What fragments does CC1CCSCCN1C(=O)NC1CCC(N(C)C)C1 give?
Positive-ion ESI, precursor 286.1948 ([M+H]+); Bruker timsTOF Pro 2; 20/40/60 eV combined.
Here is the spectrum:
67.0549 (30, C5H7+), 87.0268 (25, C4H7S+), 104.0173 (192, C3H6NOS+), 112.1130 (104, C7H14N+), 115.0584 (54, C6H11S+), 116.0173 (47, C4H6NOS+), 132.0850 (116, C6H14NS+), 155.1189 (999, C8H15N2O+), 158.0639 (20, C7H12NOS+), 286.1952 (946, C14H28N3OS+)
Ion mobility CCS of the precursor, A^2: 167.8
